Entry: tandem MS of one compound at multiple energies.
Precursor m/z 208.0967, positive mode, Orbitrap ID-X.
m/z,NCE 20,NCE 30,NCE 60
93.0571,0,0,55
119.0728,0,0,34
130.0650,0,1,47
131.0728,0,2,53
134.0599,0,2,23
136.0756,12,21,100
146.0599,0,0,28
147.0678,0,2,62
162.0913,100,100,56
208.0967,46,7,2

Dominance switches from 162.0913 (C10H12NO+) to 136.0756 (C8H10NO+) across the collision energy range.
Question: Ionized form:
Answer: [M+H]+
Question: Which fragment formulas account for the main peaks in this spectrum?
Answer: 162.0913 C10H12NO+; 147.0678 C9H9NO+; 146.0599 C9H8NO+; 136.0756 C8H10NO+; 134.0599 C8H8NO+; 131.0728 C9H9N+; 130.0650 C9H8N+; 119.0728 C8H9N+
Question: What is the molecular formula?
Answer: C11H13NO3
Question: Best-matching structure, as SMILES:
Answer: COc1ccc2c(c1)NC(C(=O)O)CC2
Question: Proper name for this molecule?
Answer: 7-Methoxy-1,2,3,4-tetrahydroquinoline-2-carboxylic acid
